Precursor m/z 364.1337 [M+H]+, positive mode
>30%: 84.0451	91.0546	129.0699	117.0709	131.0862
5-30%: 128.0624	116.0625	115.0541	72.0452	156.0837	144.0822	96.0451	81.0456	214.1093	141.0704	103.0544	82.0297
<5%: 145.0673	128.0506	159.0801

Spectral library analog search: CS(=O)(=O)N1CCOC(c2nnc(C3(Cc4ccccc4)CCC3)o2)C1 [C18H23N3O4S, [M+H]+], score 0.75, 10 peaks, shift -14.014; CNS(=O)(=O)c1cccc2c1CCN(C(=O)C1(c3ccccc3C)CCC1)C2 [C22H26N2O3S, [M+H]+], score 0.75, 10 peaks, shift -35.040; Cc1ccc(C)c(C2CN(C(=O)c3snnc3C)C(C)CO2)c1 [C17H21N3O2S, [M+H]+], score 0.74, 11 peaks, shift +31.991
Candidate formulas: C19H23Cl2N3 (-1.3 ppm), C17H21N3O4S (+3.2 ppm), C13H25F3NO3PS (+5.3 ppm); 95 CHNOPSFCl formulas within 10 ppm
What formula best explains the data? C17H21N3O4S
Connectivity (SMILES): CS(=O)(=O)N1CCOC(c2nnc(C3(Cc4ccccc4)CC3)o2)C1
Putative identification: 2-[5-(1-benzylcyclopropyl)-1,3,4-oxadiazol-2-yl]-4-methanesulfonylmorpholine
Instrument: Bruker timsTOF Pro 2
Which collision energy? 60 eV
CCS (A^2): 177.1
